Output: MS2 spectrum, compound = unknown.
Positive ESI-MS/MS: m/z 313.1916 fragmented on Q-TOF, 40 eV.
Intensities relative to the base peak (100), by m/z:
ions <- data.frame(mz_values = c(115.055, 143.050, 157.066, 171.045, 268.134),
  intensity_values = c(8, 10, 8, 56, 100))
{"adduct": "[M+H]+", "formula": "C19H24N2O2", "smiles": "C1CCCN(C(=O)c2cccc(-c3ccoc3)c2)C1CN(C)C"}
